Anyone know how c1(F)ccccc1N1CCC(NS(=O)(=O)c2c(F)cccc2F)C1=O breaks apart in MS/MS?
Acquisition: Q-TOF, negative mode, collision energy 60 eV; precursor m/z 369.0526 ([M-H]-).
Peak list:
73.007: 3 [C6H-] | 73.010: 5 | 93.015: 100 | 95.031: 16 [C6H4F-] | 113.021: 28 | 114.035: 7 [C8H4N-] | 127.036: 2 | 134.041: 8 [C8H5FN-] | 198.002: 5 | 198.007: 4
